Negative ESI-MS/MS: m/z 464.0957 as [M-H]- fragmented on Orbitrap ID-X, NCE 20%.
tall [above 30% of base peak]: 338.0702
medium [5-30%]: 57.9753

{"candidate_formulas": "C14H22ClFN9O2PS (+0.5 ppm), C23H20ClN5O2S (+0.8 ppm), C14H29Cl2N5O4S2 (-1.8 ppm), C13H17F6N7O3S (+2.6 ppm), C25H21Cl2N3O2 (+4.1 ppm); 166 CHNOPSFCl formulas within 5 ppm", "formula": "C23H20ClN5O2S", "precursor_ion": "C23H19ClN5O2S-", "smiles": "O=C(NCCc1c[nH]c2ccc(Cl)cc12)c1cccc(NC(=O)c2nnc(C3CC3)s2)c1", "name": "N-(3-{[2-(5-CHLORO-1H-INDOL-3-YL)ETHYL]CARBAMOYL}PHENYL)-5-CYCLOPROPYL-1,3,4-THIADIAZOLE-2-CARBOXAMIDE"}
